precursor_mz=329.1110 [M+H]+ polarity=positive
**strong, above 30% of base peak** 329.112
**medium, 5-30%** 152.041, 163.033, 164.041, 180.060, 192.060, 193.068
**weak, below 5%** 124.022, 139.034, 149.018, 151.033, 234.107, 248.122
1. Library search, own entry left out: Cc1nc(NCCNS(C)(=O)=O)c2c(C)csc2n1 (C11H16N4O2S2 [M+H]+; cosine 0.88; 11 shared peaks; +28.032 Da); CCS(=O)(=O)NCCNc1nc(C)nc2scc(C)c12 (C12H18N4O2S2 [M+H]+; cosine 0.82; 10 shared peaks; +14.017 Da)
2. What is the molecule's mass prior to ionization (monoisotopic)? 328.1028
3. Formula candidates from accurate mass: C12H16F4N2O4 (-2.7 ppm), C13H20N4O2S2 (+2.9 ppm), C10H18F2N4O4S (+6.2 ppm); 71 CHNOPSFCl formulas within 10 ppm
4. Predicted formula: C13H20N4O2S2
5. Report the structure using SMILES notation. c1sc2nc(C)nc(NCC(C)(C)CS(N)(=O)=O)c2c1C
6. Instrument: Bruker timsTOF Pro 2
7. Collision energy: stepped 20/40/60 eV
8. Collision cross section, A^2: 171.7
